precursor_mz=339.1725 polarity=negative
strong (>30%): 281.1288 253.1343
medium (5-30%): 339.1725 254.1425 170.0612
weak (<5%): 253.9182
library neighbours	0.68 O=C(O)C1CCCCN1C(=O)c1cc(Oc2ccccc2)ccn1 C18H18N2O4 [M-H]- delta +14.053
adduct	[M-H]-
candidate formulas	C20H24N2O3 (+3.2 ppm), C18H21FN6 (-4.1 ppm), C20H27ClF2 (+8.4 ppm), C17H26ClFN4 (-9.5 ppm); 40 CHNOPSFCl formulas within 10 ppm
formula	C20H24N2O3
smiles	C1(NC(=O)c2ccc3ccccc3c2)CCCN(C(=O)C(C)(C)O)C1
instrument	Bruker timsTOF Pro 2
collision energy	20 eV
ccs	208.0
